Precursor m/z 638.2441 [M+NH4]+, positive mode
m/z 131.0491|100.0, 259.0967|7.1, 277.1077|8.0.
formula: C30H36O14
fragments: 277.1077 C15H17O5+; 259.0967 C15H15O4+; 131.0491 C9H7O+
groups: ester; ketone; alcohol; glycoside; benzene ring
smiles: CC1=CC(=O)C2(OC3OC(C)C(O)C(O)C3OC(=O)C=Cc3ccccc3)C=COC(OC3OC(CO)C(O)C(O)C3O)C12
instrument: Orbitrap ID-X
collision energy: 30% (normalized)
